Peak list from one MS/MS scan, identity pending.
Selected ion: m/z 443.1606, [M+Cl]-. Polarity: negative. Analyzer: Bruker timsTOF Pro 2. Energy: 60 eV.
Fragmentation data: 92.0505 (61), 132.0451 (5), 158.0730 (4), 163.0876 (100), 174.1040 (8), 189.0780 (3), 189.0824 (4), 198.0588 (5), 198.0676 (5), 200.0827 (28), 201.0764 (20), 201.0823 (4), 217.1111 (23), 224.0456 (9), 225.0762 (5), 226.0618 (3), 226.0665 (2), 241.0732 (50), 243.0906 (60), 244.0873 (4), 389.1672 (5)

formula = C21H24N6O3
smiles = CCNC(=O)c1cccc(NC(=O)CCc2c(C)nc3c(C(N)=O)cnn3c2C)c1
